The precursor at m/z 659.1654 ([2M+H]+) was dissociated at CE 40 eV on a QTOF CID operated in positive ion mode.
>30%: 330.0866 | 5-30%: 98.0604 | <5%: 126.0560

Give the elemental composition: C14H11F4N3O2. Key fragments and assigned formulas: 98.0604 C5H8NO+. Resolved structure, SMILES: CN1CC(c2nc(-c3ccc(C(F)(F)F)cc3F)no2)CC1=O.
